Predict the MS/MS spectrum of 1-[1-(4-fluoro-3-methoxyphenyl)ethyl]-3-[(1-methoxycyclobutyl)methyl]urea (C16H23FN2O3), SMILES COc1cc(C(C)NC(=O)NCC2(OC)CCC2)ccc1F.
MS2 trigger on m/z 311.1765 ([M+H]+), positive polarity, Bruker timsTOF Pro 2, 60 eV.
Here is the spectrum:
strong (>30%): 67.0542 [C5H7+] 77.0386 [C6H5+] 84.0809 [C5H10N+] 103.0546 [C8H7+] 109.0453 [C7H6F+] 138.0481 [C8H7FO+] 153.0716 [C9H10FO+]
medium (5-30%): 90.0466 [C7H6+] 91.0549 97.0454 [C6H6F+] 101.0388 [C8H5+] 112.0317 [C6H5FO+] 118.0419 121.0450 [C8H6F+] 122.0527 [C8H7F+] 137.0399 [C8H6FO+]
CCS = 171.2
